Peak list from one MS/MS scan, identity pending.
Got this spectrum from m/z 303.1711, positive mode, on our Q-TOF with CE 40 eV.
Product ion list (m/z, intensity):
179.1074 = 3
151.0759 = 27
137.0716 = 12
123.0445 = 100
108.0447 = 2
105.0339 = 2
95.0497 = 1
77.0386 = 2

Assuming [M+H]+, what neutral mass results? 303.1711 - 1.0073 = 302.1638 Da.
21 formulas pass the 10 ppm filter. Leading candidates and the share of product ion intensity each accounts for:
C14H23FN2O4 -1.2 ppm, 99%
C17H22N2O3 +2.6 ppm, 100%
C11H23N6O2P +6.0 ppm, 100%
C10H19FN8O2 +7.7 ppm, 100%
C14H26N2O3S -8.6 ppm, 99%
Candidate C17H22N2O3 preferred (+2.6 ppm, RDBE 8); candidates such as C11H23N6O2P achieve the same coverage only with more heteroatom kinds.
Major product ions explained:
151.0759 C9H11O2+, loss of C8H12N2O
137.0716 C7H9N2O+, loss of C10H14O2
Rough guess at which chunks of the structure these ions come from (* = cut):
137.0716 *CNc1cc(CO)ccn1
Conclusion: (2-{[(3,4-diethoxyphenyl)methyl]amino}pyridin-4-yl)methanol, C17H22N2O3, CCOc1ccc(CNc2cc(CO)ccn2)cc1OCC.
